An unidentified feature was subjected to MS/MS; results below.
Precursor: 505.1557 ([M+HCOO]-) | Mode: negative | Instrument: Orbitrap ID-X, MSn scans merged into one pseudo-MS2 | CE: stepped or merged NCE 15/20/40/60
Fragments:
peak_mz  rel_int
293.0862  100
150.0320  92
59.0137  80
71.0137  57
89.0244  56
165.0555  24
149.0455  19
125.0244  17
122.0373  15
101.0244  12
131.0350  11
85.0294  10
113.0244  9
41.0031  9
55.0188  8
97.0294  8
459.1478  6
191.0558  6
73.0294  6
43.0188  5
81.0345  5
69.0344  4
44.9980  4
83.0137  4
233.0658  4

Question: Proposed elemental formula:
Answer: C20H28O12
Question: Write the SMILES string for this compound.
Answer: COc1cc(C(C)=O)ccc1OC1OC(COC2OCC(O)C(O)C2O)C(O)C(O)C1O
Question: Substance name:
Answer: Neolloydosin
